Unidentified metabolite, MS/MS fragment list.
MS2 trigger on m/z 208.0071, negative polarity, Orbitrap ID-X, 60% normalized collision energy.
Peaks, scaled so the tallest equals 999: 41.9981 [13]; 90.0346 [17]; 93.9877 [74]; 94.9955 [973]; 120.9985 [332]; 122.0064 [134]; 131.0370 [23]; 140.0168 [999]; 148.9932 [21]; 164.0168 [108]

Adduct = [M-H]-
Neutral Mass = 209.0147
Precursor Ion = C9H6NO3S-
Fragments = 140.0168 C6H6NOS-, 122.0064 C6H4NS-, 120.9985 C6H3NS-
Formula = C9H7NO3S
Rdbe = 7
Groups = carboxylic acid, lactam, thioether, benzene ring
Smiles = O=C1CSc2ccc(C(=O)O)cc2N1
